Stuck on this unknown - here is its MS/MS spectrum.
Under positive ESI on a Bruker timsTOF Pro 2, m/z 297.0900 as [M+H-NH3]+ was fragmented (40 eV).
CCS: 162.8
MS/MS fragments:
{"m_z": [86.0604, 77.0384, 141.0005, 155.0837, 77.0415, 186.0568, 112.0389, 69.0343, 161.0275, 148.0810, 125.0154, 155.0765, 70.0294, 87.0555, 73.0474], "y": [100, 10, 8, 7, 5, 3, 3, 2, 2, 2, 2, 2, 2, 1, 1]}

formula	C13H19N3O4S
smiles	NC(=O)CCCNC(=O)NCCS(=O)(=O)c1ccccc1
name	4-({[2-(benzenesulfonyl)ethyl]carbamoyl}amino)butanamide
